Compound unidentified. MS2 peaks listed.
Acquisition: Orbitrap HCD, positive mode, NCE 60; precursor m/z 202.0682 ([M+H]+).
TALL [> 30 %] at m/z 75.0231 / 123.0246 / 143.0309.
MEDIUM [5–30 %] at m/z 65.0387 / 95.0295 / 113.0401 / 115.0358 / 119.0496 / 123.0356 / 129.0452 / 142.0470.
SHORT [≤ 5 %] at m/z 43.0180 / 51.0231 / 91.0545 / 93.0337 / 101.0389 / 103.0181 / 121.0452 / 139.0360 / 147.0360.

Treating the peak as [M+H]+ leaves a neutral of 202.0682 - 1.0073 = 201.0609 Da.
Even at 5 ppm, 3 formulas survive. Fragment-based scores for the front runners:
C12H11NS -1.5 ppm, 22%
C6H10F3NO3 -1.8 ppm, 1%
C9H9F2NO2 +3.9 ppm, 88%
Checked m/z 115.0358 again - fits C6H5F2+ under C9H9F2NO2, nothing fits under C12H11NS.
Scoring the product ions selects C9H9F2NO2 (mass error +3.9 ppm, RDBE 5).
Subformula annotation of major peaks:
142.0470 C7H6F2N+, loss of acetic acid (C2H4O2)
139.0360 C8H5F2+, loss of CH5NO2
115.0358 C6H5F2+, loss of C3H5NO2
95.0295 C6H4F+, loss of C3H6FNO2
91.0545 C7H7+, loss of C2H3F2NO2; benzyl/tropylium
75.0231 C6H3+, loss of C3H7F2NO2
43.0180 C2H3O+, loss of C7H7F2NO
Putative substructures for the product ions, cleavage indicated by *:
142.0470 *C(N)c1c(F)cccc1F
139.0360 *CC(*)c1c(F)cccc1F
115.0358 *c1c(F)cccc1F
Spectrum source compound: NC(CC(=O)O)c1c(F)cccc1F, C9H9F2NO2.
